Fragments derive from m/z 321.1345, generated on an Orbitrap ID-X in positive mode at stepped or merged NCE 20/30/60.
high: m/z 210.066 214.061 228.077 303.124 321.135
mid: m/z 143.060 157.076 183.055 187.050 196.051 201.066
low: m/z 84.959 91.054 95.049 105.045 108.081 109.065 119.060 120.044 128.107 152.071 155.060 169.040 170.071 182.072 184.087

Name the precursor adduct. [M+H]+. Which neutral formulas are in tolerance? C18H16N4O2 (-0.3 ppm), C9H18FN8O2P (-0.7 ppm), C11H21F4N2O2P (-1.4 ppm), C15H20ClF3N2 (+1.6 ppm), C9H22ClFN4O5 (+3.0 ppm); 27 CHNOPSFCl formulas within 5 ppm. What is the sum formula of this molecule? C18H16N4O2. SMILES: Cc1ccc(NC(=O)c2[nH]cnc2C(=O)Nc2ccccc2)cc1.
